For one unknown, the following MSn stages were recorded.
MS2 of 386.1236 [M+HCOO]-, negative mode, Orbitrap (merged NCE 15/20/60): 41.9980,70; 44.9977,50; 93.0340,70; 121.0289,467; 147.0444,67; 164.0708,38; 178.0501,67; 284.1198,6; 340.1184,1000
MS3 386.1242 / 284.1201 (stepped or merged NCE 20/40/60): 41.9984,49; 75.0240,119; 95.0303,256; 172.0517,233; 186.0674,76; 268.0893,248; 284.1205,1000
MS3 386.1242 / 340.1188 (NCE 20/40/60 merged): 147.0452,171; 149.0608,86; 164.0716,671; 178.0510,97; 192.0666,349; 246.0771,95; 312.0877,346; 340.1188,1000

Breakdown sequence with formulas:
C20H20NO7-, minus CH2O2 gives C19H18NO5-
Molecular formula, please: C19H19NO5. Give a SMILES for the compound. COC(=O)c1ccc(C(=O)NCC2(O)CCOc3ccccc32)cc1.
